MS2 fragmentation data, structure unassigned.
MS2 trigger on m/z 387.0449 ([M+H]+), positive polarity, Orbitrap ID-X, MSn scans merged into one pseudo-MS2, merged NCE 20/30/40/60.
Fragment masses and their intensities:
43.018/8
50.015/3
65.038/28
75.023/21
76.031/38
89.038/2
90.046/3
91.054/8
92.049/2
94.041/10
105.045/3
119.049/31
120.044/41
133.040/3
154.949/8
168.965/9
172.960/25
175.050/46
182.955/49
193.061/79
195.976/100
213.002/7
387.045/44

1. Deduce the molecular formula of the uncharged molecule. C17H15BrN4O2
2. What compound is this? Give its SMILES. CC(=NNC(=O)c1cc(-c2ccc(C)o2)[nH]n1)c1ccc(Br)cc1
